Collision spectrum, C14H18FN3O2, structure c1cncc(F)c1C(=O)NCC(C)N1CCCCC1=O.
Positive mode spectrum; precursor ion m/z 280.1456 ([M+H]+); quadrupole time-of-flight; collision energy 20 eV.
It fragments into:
S (>30%) | 140.1079,181.0779,280.1465
M (5-30%) | 124.0203,139.1239,262.1361
